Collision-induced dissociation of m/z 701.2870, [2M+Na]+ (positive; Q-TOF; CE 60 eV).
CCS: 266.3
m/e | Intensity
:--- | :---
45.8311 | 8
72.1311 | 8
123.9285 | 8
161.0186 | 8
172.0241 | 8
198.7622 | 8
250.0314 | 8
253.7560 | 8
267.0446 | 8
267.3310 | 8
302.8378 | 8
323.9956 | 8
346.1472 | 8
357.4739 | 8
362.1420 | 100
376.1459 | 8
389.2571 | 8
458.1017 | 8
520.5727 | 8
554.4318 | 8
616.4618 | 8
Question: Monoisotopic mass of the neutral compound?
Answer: 339.1495
Question: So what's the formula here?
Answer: C18H18FN5O
